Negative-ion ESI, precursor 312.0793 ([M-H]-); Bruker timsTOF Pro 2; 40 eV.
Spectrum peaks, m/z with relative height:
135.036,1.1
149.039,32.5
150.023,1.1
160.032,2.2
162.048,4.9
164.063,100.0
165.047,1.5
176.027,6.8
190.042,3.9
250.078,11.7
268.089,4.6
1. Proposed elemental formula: C16H12FN3O3
2. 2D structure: Cn1c(NC(=O)c2cccc(C(=O)O)c2)nc2cc(F)ccc21
